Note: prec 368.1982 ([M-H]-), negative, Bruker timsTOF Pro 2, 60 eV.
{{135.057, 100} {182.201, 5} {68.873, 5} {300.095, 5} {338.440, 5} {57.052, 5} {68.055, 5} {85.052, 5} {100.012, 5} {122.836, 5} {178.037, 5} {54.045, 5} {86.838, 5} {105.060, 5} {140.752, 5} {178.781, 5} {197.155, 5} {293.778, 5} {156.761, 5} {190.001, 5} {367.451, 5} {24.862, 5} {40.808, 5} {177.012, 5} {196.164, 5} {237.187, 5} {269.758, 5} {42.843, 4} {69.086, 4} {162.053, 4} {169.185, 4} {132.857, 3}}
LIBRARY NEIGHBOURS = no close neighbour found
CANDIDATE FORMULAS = C21H27N3O3 (+0.6 ppm), C18H31N3O3S (-8.5 ppm), C18H28F5NO (-9.8 ppm); 44 CHNOPSFCl formulas within 10 ppm
FORMULA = C21H27N3O3
PRECURSOR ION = C21H26N3O3-
GROUPS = amide, phenol, benzene ring, morpholine, pyrazole
NAME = 3-[4-(3-cyclohexyl-1-methyl-1H-pyrazole-4-carbonyl)morpholin-2-yl]phenol
SMILES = Cn1cc(C(=O)N2CCOC(c3cccc(O)c3)C2)c(C2CCCCC2)n1
